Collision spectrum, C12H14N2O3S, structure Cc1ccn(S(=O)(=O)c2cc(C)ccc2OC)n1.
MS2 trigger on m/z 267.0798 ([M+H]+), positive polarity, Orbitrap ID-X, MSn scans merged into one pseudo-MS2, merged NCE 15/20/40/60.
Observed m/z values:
{65.0385 [393]  78.0463 [105]  91.0541 [999]  93.0698 [351]  95.0490 [225]  109.0647 [252]  119.0603 [126]  121.0648 [75]  137.0597 [149]  185.0268 [657]  267.0801 [171]}
